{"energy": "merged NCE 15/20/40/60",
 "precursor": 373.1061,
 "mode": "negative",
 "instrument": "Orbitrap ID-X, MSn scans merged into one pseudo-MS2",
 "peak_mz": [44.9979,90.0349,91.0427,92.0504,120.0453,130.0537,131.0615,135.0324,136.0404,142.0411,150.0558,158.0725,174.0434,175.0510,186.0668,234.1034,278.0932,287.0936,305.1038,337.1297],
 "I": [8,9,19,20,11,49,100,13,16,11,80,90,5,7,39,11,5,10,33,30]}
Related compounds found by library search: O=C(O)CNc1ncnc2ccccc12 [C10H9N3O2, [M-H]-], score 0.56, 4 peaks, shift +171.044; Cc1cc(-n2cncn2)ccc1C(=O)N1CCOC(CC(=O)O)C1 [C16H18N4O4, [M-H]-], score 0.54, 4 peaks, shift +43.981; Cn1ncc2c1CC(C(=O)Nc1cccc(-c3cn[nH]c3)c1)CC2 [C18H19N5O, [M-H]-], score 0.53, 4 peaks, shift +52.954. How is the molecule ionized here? [M+Cl]-. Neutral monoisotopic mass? 338.1379. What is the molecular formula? C18H18N4O3. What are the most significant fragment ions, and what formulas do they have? 186.0668 C10H8N3O-, 158.0725 C9H8N3-, 150.0558 C8H8NO2-, 131.0615 C8H7N2-, 130.0537 C8H6N2-. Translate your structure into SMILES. COC(=O)c1ccccc1NC(=O)CNCn1cnc2ccccc21.
